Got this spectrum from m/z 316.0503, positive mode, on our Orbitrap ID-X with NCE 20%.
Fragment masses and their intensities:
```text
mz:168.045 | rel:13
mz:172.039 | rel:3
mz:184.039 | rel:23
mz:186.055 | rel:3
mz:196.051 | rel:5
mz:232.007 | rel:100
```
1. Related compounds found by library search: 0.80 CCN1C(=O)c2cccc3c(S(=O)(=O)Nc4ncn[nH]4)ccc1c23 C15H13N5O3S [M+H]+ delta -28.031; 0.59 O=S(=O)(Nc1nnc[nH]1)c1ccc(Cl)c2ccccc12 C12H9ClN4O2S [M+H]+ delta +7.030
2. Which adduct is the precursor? [M+H]+
3. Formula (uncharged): C13H9N5O3S
4. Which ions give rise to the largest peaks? 232.007 C11H6NO3S+; 168.045 C11H6NO+
5. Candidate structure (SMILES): O=C1Nc2ccc(S(=O)(=O)Nc3ncn[nH]3)c3cccc1c23
